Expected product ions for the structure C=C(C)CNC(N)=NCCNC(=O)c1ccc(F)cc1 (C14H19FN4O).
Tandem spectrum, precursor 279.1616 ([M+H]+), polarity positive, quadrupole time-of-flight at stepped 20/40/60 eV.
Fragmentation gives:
strong (>30%): 95.030 [C6H4F+] 123.025 [C7H4FO+] 166.067 [C9H9FNO+] 279.162 [C14H20FN4O+]
medium (5-30%): 114.103 [C5H12N3+] 183.094 208.089 [C10H11FN3O+] 262.135 [C14H17FN3O+]
weak (<5%): 74.016 75.024
